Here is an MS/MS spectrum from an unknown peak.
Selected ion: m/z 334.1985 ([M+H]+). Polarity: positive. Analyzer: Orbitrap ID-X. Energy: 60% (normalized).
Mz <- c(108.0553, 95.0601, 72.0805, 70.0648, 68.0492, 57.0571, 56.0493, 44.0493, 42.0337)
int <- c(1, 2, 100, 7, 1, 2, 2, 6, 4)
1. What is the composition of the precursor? C15H24N7O2+
2. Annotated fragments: 72.0805 C4H10N+, 70.0648 C4H8N+, 44.0493 C2H6N+, 42.0337 C2H4N+
3. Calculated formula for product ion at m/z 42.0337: C2H4N+
4. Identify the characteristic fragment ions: 70.0648 = pyrrolinium (proline/pyrrolidine immonium)
5. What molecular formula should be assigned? C15H23N7O2
6. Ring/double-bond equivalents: 8
7. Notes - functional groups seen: tertiary amine; urea; pyrrolidine; pyrazole
8. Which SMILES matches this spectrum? Cc1nc(C2CCN(C(=O)Nc3cnn(CCN(C)C)c3)C2)no1
